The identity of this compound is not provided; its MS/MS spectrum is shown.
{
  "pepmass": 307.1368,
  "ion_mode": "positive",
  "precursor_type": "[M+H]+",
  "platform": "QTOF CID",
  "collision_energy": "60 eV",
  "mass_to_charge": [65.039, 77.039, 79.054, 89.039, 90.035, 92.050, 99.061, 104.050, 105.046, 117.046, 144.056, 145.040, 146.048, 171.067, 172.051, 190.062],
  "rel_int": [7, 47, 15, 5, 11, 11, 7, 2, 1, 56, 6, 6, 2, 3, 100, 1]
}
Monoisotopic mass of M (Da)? 306.1292
Precursor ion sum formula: C15H17F2N4O+
Fragment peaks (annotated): 172.051 C9H6N3O+, 79.054 C6H7+, 77.039 C6H5+
Fragment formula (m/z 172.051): C9H6N3O+
Loss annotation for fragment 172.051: C6H11F2N
List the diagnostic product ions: 77.039 = phenyl
Formula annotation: C15H16F2N4O
Calculate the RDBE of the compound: 9
Please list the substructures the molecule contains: amide, benzene ring
Report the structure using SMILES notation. O=C(NC1CCC(F)(F)CC1)c1ncn(-c2ccccc2)n1
